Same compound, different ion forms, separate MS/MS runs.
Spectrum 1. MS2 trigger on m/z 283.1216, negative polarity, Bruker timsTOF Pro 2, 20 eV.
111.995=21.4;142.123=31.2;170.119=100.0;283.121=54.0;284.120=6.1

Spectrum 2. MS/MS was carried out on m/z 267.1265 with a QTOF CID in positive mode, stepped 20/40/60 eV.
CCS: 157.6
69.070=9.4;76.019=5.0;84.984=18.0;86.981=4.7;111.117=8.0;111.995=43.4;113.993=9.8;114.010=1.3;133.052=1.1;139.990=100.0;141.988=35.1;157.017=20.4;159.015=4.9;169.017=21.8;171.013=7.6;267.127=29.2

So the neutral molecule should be 284.1289 from 283.1216 as [M-H]-, 284.1298 from 267.1265 as [M+H-H2O]+.
formula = C14H21ClN2O2
fragments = from the [M-H]- precursor, 170.119 C9H16NO2-; 142.123 C8H16NO-; 111.995 C5H3ClN-
smiles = CCC(CC)(CCO)CNC(=O)c1ccncc1Cl
